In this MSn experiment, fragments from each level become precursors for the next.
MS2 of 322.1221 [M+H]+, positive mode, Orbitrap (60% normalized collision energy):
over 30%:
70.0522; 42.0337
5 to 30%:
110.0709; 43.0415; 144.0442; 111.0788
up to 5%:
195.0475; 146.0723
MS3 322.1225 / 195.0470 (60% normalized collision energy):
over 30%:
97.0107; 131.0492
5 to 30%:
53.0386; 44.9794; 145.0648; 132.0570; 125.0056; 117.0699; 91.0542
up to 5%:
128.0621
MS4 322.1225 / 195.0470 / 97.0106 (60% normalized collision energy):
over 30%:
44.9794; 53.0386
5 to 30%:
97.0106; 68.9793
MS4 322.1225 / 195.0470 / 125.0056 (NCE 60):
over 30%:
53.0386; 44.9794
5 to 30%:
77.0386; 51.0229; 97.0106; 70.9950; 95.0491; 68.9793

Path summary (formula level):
C15H20N3O3S+, minus C5H9N3O gives C10H11O2S+, minus C5H6O2 gives C5H5S+
C15H20N3O3S+, minus C5H9N3O gives C10H11O2S+, minus C4H6O gives C6H5OS+
Q: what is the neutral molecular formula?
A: C15H19N3O3S
Q: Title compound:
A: N-(3,5-dimethyl-1H-pyrazol-4-yl)-2,2-dimethyl-2,3-dihydro-1-benzofuran-5-sulfonamide
Q: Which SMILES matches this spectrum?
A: Cc1n[nH]c(C)c1NS(=O)(=O)c1ccc2c(c1)CC(C)(C)O2
